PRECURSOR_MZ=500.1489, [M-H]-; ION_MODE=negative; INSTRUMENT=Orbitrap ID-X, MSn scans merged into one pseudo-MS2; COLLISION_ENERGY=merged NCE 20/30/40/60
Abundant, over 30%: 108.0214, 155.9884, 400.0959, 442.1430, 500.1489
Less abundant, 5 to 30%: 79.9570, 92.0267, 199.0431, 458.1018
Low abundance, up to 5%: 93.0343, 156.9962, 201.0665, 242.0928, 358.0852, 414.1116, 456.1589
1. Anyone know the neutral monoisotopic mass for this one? 501.1570
2. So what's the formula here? C24H27N3O7S
3. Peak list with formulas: 458.1018 C21H20N3O7S-; 442.1430 C22H24N3O5S-; 400.0959 C19H18N3O5S-; 199.0431 C9H11O3S-; 156.9962 C6H5O3S-; 93.0343 C6H5O-; 92.0267 C6H4O-; 79.9570 O3S-
4. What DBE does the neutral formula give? 13
5. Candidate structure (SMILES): CC(C)Oc1ccc(S(=O)(=O)N2CCN(c3ccc(-c4ncco4)c(OCC(=O)O)c3)CC2)cc1
6. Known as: Asapiprant
